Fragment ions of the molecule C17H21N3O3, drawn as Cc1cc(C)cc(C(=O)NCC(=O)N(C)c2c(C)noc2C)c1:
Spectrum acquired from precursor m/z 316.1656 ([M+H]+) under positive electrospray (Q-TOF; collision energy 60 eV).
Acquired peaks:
77.0390	37	C6H5+
79.0547	42
103.0550	32	C8H7+
105.0708	100	C8H9+
133.0659	23	C9H9O+
Ion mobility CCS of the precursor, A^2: 180.7
